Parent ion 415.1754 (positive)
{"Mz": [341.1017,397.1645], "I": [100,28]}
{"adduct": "[M+H]+", "neutral_mass": "414.1679", "candidate_formulas": "C15H28ClFN4O6 (0.0 ppm), C23H26O7 (+0.7 ppm), C16H26N6O5S (-1.0 ppm), C22H29F3S2 (+4.5 ppm); 75 CHNOPSFCl formulas within 5 ppm", "formula": "C23H26O7", "fragments": "397.1645 C23H25O6+; 341.1017 C19H17O6+", "class": "Organoheterocyclic compounds > Benzopyrans", "smiles": "CC(C)=CCc1c(O)cc2oc3cc(O)c(O)c(CCC(C)(C)O)c3c(=O)c2c1O", "name": "Garcinone C", "main_genus": "Garcinia", "instrument": "Orbitrap ID-X", "collision_energy": "20% (normalized)"}
